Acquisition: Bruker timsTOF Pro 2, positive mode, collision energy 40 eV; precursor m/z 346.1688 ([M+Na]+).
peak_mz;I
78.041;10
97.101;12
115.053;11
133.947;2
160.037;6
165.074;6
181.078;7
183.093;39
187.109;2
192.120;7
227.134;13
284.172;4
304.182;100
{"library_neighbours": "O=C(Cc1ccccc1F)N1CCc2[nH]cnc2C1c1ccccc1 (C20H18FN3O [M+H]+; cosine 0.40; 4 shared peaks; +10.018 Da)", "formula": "C17H23F2N3O", "fragments": "304.182 C17H23FN3O+; 284.172 C15H23N3NaO+; 183.093 C9H12FN2O+; 181.078 C9H10FN2O+; 97.101 C7H13+", "smiles": "C12CC=CCC1CN(C(=O)c1nn(CC(C)C)cc1C(F)F)C2"}
